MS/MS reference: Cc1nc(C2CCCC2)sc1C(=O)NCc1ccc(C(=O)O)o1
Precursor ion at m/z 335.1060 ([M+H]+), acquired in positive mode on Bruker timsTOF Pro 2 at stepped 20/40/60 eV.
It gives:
335.1065 [100] C16H19N2O4S+
125.0236 [37] C6H5O3+
194.0639 [28] C10H12NOS+
211.0906 [19] C10H15N2OS+
168.0847 [14] C9H14NS+
317.0959 [8] C16H17N2O3S+
97.0288 [8] C5H5O2+
79.0186 [7] C5H3O+
166.0690 [7] C9H12NS+
96.0812 [4]
113.0424 [4]
139.0454 [4] C7H9NS+
113.0295 [3] C5H7NS+
100.0220 [3] C4H6NS+
126.0377 [3] C6H8NS+
223.0908 [3] C11H15N2OS+
81.0342 [2] C5H5O+
CCS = 179.6
